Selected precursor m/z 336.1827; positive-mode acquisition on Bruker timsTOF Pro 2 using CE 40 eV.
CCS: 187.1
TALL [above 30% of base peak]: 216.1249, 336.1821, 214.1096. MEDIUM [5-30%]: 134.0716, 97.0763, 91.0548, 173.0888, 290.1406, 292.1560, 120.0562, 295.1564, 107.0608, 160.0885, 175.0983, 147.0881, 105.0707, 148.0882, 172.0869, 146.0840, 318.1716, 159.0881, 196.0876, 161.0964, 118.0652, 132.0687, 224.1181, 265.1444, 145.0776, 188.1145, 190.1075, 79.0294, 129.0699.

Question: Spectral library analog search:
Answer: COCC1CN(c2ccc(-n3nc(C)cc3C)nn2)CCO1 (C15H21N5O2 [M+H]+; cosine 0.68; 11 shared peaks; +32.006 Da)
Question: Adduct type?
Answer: [M+H]+
Question: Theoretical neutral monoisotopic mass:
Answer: 335.1746
Question: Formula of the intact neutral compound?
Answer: C19H21N5O
Question: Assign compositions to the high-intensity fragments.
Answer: 216.1249 C11H14N5+, 214.1096 C11H12N5+, 134.0716 C7H8N3+
Question: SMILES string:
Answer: N1(c2ccc(-n3nc(C)cc3C)nn2)CCOC(c2ccccc2)C1
